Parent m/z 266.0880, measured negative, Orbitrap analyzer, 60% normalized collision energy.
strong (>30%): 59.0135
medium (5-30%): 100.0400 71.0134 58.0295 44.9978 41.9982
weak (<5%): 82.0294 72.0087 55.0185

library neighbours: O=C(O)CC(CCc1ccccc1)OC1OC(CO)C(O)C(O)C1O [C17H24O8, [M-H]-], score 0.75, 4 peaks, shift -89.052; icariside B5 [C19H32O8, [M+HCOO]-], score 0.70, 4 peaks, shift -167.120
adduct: [M+HCOO]-
candidate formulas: C8H15NO6 (-0.6 ppm), C7H10F3N5 (+4.4 ppm), C9H19NOS2 (-4.6 ppm)
formula: C8H15NO6
smiles: CC(=O)NC1C(O)OC(CO)C(O)C1O
reported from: Homo sapiens, Escherichia coli, Caenorhabditis elegans
